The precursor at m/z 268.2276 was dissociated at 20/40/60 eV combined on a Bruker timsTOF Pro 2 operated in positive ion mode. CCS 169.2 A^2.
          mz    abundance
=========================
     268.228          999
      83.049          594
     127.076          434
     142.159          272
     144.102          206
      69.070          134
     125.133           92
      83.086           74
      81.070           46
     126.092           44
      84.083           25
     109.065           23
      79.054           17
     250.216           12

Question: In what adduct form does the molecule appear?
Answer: [M+H]+
Question: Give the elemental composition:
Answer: C16H29NO2
Question: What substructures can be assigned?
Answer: amide
Question: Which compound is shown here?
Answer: 2-(oxan-4-yl)-N-(2,4,4-trimethylcyclohexyl)acetamide
Question: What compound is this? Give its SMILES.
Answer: CC1CC(C)(C)CCC1NC(=O)CC1CCOCC1
